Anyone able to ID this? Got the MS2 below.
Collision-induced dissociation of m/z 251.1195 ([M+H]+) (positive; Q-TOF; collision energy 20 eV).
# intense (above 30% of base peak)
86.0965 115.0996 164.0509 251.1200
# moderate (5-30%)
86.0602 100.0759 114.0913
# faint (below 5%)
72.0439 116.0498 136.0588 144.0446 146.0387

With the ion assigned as [M+H]+, the free molecule has mass 251.1195 - 1.0073 = 250.1122.
Mass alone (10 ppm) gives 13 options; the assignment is C13H15FN2O2, error +1.9 ppm, RDBE 7.
Major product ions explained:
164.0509 C9H7FNO+, loss of C4H9NO
146.0387 C9H5FN+, loss of C4H11NO2
115.0996 C6H13NO+, loss of C7H3FNO
114.0913 C6H12NO+, loss of C7H4FNO
100.0759 C5H10NO+, loss of C8H6FNO
86.0965 C5H12N+, loss of C8H4FNO2
86.0602 C4H8NO+, loss of C9H8FNO
72.0439 C3H6NO+, loss of C10H10FNO
Rough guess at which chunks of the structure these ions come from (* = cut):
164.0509 *C(C)Oc1ccc(C#N)c(F)c1
115.0996 *C(C)C(=O)NCCC
114.0913 *C(C)C(=O)NCCC
86.0602 *C(=O)NCCC
So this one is 2-(4-cyano-3-fluorophenoxy)-N-propylpropanamide, C13H15FN2O2, with SMILES CCCNC(=O)C(C)Oc1ccc(C#N)c(F)c1.
